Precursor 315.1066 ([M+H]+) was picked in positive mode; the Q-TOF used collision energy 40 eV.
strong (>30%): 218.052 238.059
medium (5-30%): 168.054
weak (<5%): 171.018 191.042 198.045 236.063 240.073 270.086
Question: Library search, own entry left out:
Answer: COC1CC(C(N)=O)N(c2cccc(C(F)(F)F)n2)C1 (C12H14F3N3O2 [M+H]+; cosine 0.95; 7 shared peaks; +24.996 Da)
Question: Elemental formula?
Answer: C13H13F3N4O2
Question: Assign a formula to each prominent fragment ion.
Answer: 270.086 C12H11F3N3O+; 238.059 C11H7F3N3+; 236.063 C11H8F2N3O+; 218.052 C11H6F2N3+; 168.054 C10H6N3+
Question: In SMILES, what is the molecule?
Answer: COC1CC(C(N)=O)N(c2nc(C(F)(F)F)ccc2C#N)C1
